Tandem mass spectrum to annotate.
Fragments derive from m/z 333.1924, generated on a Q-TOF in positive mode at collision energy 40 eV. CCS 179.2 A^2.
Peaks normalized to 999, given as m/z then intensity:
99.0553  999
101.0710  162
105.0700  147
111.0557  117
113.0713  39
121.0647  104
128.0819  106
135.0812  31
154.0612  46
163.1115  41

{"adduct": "[M+H]+", "formula": "C17H24N4O3", "groups": "urea; benzene ring", "smiles": "o1nc(C)nc1CCNC(=O)NC(C)COc1c(C)cccc1C"}
